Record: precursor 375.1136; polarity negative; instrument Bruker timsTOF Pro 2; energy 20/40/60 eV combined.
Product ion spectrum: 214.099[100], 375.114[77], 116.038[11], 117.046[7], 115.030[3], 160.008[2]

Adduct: [M-H]-
Formula: C17H20N4O4S
Smiles: O=C(NC1CCS(=O)(=O)C1)c1nc(C(=O)N2CCCC2)c2ccccn12
